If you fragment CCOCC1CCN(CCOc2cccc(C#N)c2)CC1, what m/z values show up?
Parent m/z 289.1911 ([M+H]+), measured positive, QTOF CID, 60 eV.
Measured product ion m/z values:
Abundant, >30% | 114.092 96.082 82.065 91.055
Less abundant, 5-30% | 116.051 102.035 68.050 118.066 98.097 79.054 110.097
CCS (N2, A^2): 173.7
